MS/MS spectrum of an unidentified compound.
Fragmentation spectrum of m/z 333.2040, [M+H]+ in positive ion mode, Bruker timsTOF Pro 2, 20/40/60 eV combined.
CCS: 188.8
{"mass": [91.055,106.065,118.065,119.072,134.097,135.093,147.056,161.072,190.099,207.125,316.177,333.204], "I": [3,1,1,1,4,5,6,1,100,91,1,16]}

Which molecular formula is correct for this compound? C16H24N6O2. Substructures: amide; tertiary amine; piperidine; pyrazole. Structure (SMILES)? C1C(c2cc(C(N)=O)[nH]n2)CCCN1Cc1nnc(C(C)(C)C)o1.
